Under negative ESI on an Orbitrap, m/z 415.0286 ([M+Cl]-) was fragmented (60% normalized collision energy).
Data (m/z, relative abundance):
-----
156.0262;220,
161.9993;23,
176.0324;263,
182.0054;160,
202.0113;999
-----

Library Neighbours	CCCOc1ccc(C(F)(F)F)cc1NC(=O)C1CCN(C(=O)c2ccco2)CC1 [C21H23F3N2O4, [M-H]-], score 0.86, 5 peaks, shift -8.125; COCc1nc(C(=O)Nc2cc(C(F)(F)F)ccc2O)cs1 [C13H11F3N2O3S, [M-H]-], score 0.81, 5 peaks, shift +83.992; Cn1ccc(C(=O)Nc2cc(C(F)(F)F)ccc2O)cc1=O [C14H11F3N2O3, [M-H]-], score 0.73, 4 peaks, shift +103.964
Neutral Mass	380.0596
Candidate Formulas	C11H18F2O10S (+0.9 ppm), C18H10ClFN6O (+0.9 ppm), C15H10F6N2O3 (-1.0 ppm), C11H12F3N6O4P (-4.7 ppm); 94 CHNOPSFCl formulas within 5 ppm
Formula	C15H10F6N2O3
Rdbe	9
Smiles	O=C(Nc1cc(C(F)(F)F)ccc1O)Nc1cc(C(F)(F)F)ccc1O
